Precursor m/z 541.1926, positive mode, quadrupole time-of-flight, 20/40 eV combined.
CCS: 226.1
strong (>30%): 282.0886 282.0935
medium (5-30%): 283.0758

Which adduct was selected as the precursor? [2M+Na]+
So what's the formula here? C15H14FNO2
How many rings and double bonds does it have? 9
